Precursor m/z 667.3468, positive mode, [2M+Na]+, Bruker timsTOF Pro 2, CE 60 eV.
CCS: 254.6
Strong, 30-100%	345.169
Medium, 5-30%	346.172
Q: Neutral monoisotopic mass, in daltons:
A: 322.1794
Q: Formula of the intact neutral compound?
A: C19H22N4O
